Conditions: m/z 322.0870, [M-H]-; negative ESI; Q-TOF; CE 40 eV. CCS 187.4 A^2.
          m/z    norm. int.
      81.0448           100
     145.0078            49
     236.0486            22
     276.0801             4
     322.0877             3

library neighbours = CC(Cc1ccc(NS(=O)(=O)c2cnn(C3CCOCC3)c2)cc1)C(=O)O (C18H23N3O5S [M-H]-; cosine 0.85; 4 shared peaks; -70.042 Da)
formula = C14H17N3O4S
rdbe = 8
smiles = Cn1ccc(S(=O)(=O)Nc2ccc(C(C)(C)C(=O)O)cc2)n1
